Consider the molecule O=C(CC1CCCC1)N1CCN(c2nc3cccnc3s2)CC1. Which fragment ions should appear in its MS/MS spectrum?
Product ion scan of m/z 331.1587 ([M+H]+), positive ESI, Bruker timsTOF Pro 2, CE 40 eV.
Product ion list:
83.085:18 112.076:9 152.028:8 178.044:84 180.139:64 187.098:8 221.086:100 331.159:50
CCS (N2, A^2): 188.6
